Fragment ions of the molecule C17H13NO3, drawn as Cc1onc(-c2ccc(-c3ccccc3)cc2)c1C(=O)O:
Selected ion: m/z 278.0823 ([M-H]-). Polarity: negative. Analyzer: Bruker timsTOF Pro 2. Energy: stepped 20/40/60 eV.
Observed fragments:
82.029 100
179.087 6
190.066 5
191.074 26
192.081 41
234.092 99
